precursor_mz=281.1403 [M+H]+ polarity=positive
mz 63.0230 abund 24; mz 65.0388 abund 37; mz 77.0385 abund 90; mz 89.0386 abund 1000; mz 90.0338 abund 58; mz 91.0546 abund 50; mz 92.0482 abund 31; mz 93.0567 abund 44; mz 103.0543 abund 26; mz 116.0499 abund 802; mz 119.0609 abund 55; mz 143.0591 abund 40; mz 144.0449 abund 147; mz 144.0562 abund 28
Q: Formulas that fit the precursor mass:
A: C13H25FOS2 (-0.2 ppm), C13H17FN4O2 (-1.9 ppm), C16H16N4O (+2.2 ppm), C8H17F5N4O (+2.8 ppm), C14H21N2O2P (-3.7 ppm); 19 CHNOPSFCl formulas within 10 ppm
Q: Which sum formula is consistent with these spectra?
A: C16H16N4O
Q: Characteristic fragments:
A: 77.0385 = phenyl
Q: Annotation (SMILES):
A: Cc1ccc(C(=O)Nc2[nH]nc(C3CC3)c2C)cc1C#N
Q: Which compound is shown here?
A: 3-cyano-N-(3-cyclopropyl-4-methyl-1H-pyrazol-5-yl)-4-methylbenzamide
Q: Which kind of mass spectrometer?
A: Bruker timsTOF Pro 2
Q: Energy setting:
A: 60 eV
Q: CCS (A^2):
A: 174.4
